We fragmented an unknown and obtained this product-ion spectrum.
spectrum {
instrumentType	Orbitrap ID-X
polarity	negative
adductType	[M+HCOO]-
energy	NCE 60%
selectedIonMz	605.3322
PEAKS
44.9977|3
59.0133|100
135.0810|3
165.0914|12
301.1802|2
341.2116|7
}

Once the [M+HCOO]- adduct is accounted for, M = 605.3322 - 44.9982 = 560.3340 Da.
Within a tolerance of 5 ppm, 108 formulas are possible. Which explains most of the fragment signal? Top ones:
C31H43F3N4O2 +0.3 ppm, 100%
C29H40N10O2 +0.8 ppm, 100%
C32H48O8 -1.6 ppm, 100%
Candidate C32H48O8 preferred (-1.6 ppm, RDBE 9); candidates such as C29H40N10O2 achieve the same coverage only with more heteroatom kinds.
Fragment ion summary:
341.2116 C22H29O3-, loss of C11H20O7
165.0914 C10H13O2-, loss of C23H36O8
59.0133 C2H3O2-, loss of C31H46O8; acetate or sugar cross-ring ion
Best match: Dihydrocucurbitacin b (C32H48O8), SMILES CC(=O)OC(C)(C)CCC(=O)C(C)(O)C1C(O)CC2(C)C3CC=C4C(CC(O)C(=O)C4(C)C)C3(C)C(=O)CC12C
Biosynthesis-based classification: Terpenoids / Triterpenoids / Cucurbitane triterpenoids
